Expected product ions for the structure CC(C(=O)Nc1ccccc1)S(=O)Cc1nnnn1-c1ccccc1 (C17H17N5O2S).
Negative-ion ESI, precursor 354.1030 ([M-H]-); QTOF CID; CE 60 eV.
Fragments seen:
85.9714 11
92.0513 100
96.9982 4
109.0129 4
116.0506 32
117.0467 88
124.0219 10
207.0922 11
CCS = 176.5
